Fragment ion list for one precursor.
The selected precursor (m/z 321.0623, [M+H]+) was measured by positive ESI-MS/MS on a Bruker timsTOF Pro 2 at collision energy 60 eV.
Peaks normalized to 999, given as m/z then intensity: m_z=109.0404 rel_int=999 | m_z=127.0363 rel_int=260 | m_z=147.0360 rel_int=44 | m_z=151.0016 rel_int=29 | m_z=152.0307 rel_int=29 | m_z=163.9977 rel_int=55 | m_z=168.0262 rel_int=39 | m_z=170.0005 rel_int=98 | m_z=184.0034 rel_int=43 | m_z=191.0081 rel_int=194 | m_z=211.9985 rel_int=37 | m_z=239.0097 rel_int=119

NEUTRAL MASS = 320.0543
PRECURSOR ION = C14H11F2N4OS+
FRAGMENTS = 239.0097 C10H5F2N2OS+; 109.0404 C5H5N2O+
FORMULA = C14H10F2N4OS
RDBE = 11
GROUPS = amide, benzene ring, pyrazole, thiazole, aryl fluoride
SMILES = Cn1nccc1C(=O)Nc1nc(-c2cc(F)ccc2F)cs1
